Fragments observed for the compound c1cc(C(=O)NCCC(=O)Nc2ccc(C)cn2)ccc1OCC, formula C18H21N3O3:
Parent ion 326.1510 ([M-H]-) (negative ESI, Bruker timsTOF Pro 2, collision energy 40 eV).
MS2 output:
    '107.0615': 100
    '161.0713': 20
    '164.0714': 7
    '133.0402': 3
Collision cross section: 186.0
